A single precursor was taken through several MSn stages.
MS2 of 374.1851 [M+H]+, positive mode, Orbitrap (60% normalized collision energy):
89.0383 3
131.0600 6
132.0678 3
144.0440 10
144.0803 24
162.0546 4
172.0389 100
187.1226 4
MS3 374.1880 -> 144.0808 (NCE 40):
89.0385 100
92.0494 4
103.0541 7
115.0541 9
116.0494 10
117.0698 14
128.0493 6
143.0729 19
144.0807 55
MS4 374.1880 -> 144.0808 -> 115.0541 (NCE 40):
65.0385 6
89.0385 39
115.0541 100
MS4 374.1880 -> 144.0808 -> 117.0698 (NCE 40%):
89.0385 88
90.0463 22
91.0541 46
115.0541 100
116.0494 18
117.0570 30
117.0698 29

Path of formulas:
C23H24N3O2+ -(C13H14N2O2)-> C10H10N+ -(CH3N)-> C9H7+
C23H24N3O2+ -(C13H14N2O2)-> C10H10N+ -(CHN)-> C9H9+
{"formula": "C23H23N3O2", "smiles": "CC(C)n1cc(C(=O)NCCc2c[nH]c3ccccc23)c2ccccc2c1=O"}
